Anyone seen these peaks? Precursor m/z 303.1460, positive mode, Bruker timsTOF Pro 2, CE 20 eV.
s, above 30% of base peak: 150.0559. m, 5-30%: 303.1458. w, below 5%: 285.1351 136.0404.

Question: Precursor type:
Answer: [M+H]+
Question: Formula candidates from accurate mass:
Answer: C8H24ClN6O2P (+0.1 ppm), C15H18N4O3 (+2.8 ppm), C14H23ClN2O3 (-3.3 ppm), C9H20F2N4O5 (-4.8 ppm), C15H21ClF2N2 (+8.6 ppm); 31 CHNOPSFCl formulas within 10 ppm
Question: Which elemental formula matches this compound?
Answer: C15H18N4O3
Question: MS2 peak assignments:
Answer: 150.0559 C8H8NO2+
Question: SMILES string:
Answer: COc1nc(C)ccc1C(=O)NC1CC(O)C1n1cccn1
